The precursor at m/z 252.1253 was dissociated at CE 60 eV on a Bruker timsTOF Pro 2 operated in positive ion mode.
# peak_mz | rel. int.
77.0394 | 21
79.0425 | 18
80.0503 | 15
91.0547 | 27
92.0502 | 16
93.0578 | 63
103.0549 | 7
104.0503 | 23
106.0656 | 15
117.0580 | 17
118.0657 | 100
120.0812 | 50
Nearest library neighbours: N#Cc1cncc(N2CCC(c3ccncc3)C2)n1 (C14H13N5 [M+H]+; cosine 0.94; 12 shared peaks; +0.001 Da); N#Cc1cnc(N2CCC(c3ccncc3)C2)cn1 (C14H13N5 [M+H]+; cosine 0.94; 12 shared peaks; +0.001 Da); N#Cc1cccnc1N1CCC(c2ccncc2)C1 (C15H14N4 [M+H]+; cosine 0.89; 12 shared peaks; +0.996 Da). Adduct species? [M+H]+. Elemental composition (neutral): C14H13N5. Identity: 3-[3-(pyridin-4-yl)pyrrolidin-1-yl]pyrazine-2-carbonitrile. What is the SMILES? N#Cc1nccnc1N1CCC(c2ccncc2)C1.
